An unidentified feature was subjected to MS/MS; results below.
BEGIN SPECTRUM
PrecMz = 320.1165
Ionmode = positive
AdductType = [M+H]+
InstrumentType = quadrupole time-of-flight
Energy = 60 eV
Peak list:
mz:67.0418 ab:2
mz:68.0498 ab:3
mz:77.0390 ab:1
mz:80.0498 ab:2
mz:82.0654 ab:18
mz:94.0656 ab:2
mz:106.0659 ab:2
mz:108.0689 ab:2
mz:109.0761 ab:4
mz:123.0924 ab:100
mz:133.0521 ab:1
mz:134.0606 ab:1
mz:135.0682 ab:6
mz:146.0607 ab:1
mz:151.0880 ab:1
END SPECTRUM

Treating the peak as [M+H]+ leaves a neutral of 320.1165 - 1.0073 = 319.1092 Da.
Elemental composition C16H18ClN3O2 (+1.5 ppm, RDBE 9), picked from 56 formulas within 10 ppm.
Here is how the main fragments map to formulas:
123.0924 C7H11N2+, loss of C9H8ClNO2
109.0761 C6H9N2+, loss of C10H10ClNO2
Assign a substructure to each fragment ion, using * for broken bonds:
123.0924 *Cc1c(C)nn(C)c1C
109.0761 *c1c(C)nn(C)c1C
Our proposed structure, Cc1nn(C)c(C)c1CC(=O)Nc1cc(Cl)cc2c1OCC2, matches the formula C16H18ClN3O2.
